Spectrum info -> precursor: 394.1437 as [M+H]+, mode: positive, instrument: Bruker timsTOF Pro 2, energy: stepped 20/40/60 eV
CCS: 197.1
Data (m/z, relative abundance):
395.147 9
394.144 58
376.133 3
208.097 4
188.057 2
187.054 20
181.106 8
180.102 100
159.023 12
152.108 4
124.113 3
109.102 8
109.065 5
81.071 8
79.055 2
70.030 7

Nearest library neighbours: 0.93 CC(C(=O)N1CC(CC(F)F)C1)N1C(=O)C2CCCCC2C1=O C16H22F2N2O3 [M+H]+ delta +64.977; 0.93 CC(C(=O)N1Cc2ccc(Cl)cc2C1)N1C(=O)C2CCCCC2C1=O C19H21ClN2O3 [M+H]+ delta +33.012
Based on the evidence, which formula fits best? C18H23N3O5S
Notes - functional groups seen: ester, amide, imide, thiazole
Which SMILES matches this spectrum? CCOC(=O)c1sc(NC(=O)C(C)N2C(=O)C3CCCCC3C2=O)nc1C
